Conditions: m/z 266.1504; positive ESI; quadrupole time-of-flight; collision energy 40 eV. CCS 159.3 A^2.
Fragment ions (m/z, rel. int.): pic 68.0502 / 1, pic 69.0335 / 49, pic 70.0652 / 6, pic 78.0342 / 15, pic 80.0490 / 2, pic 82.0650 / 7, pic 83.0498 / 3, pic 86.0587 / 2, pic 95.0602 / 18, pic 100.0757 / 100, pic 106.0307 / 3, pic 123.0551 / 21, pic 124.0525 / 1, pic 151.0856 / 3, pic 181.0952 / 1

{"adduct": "[M+H]+", "formula": "C13H19N3O3", "smiles": "CCc1noc(C2(NC(=O)C3CC3)CCOCC2)n1"}
